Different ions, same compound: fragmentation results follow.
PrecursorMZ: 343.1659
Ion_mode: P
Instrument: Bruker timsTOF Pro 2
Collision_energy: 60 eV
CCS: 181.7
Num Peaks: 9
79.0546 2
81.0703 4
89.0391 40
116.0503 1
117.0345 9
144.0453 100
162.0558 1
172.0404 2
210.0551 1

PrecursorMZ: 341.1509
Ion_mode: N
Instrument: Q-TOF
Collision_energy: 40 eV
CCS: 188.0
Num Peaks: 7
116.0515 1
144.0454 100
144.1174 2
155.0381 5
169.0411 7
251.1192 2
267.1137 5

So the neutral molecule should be 342.1586 from 343.1659 as [M+H]+, 342.1582 from 341.1509 as [M-H]-.
Which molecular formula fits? C19H22N2O4
Major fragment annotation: from the [M-H]- precursor, 267.1137 C16H15N2O2-; 169.0411 C10H5N2O-; 155.0381 C10H5NO-; 144.0454 C9H6NO-
Canonical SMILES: c1c(C(=O)NC2(C(=O)OCC)CCCCC2)[nH]c(=O)c2ccccc12
